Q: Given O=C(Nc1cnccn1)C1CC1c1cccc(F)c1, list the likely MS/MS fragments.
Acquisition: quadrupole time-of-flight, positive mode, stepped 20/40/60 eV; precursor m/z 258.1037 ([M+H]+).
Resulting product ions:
96.0562	100
135.0601	41
163.0562	30
258.1032	28
115.0544	26
79.0291	20
145.0456	17
109.0456	17
Collision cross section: 153.6
